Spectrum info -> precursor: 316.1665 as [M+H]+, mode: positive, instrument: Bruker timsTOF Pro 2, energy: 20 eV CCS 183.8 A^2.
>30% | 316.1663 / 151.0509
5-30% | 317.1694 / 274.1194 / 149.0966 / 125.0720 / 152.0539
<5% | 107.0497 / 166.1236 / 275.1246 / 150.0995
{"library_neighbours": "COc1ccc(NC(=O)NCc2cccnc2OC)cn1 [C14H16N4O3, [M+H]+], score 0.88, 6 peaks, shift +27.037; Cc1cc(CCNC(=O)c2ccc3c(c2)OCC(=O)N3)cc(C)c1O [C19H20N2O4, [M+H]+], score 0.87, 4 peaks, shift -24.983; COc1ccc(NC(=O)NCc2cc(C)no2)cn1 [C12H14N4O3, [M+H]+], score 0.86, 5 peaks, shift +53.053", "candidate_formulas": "C10H21N9OS (+0.8 ppm), C17H21N3O3 (+3.0 ppm), C11H23F2N3O5 (-4.3 ppm); 34 CHNOPSFCl formulas within 10 ppm", "formula": "C17H21N3O3", "fragments": "274.1194 C14H16N3O3+, 151.0509 C7H7N2O2+, 149.0966 C10H13O+, 125.0720 C6H9N2O+", "smiles": "CC(C)Oc1cccc(CNC(=O)Nc2ccc(=O)n(C)c2)c1"}
